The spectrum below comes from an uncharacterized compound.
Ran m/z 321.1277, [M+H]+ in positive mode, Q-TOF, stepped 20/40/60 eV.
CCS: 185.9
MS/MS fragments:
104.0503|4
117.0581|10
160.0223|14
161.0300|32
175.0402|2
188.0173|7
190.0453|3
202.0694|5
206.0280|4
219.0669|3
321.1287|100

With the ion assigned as [M+H]+, the free molecule has mass 321.1277 - 1.0073 = 320.1204.
Neutral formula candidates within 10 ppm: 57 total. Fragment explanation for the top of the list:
C10H19F3N2O6 +2.8 ppm, 77%
C16H20N2O3S +3.0 ppm, 97%
C14H17FN6S -4.7 ppm, 77%
C9H20F3N4O3P -6.5 ppm, 92%
With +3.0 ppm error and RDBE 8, C16H20N2O3S fits the fragments better than the alternatives.
How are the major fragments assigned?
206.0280 C10H8NO2S+, loss of C6H13NO
188.0173 C10H6NOS+, loss of C6H15NO2
161.0300 C9H7NS+, loss of C7H14NO3
160.0223 C9H6NS+, loss of C7H15NO3
104.0503 C7H6N+, loss of C9H15NO3S
Answer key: N-[3-hydroxy-2-(hydroxymethyl)-2-methylpropyl]-N-methyl-5-(pyridin-3-yl)thiophene-2-carboxamide (C16H20N2O3S); SMILES CN(CC(C)(CO)CO)C(=O)c1ccc(-c2cccnc2)s1
Heads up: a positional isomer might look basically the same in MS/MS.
